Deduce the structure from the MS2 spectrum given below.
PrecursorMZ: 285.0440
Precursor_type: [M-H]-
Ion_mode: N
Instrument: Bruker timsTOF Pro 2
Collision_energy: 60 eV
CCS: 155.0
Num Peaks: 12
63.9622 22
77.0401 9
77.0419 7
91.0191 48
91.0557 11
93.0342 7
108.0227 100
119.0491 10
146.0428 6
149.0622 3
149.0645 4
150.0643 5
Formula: C12H14O6S
Smiles: O=C(O)CCS(=O)(=O)c1ccc2c(c1)OCCCO2
